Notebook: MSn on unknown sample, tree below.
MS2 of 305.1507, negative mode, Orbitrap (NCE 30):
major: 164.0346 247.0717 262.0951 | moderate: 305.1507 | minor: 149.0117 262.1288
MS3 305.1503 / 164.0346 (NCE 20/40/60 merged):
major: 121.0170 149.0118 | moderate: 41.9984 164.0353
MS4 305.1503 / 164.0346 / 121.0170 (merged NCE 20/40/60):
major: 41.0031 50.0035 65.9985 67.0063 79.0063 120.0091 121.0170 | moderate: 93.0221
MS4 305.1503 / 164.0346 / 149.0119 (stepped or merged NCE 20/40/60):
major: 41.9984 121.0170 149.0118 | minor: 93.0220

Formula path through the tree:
C16H21N2O4-, minus C8H15NO gives C8H6NO3-, minus C2H3O gives C6H3NO2-
C16H21N2O4-, minus C8H15NO gives C8H6NO3-, minus CH3 gives C7H3NO3-
adduct: [M-H]-
formula: C16H22N2O4
smiles: COc1cc(NC(=O)C2CCCC(=O)N2)ccc1OC(C)C
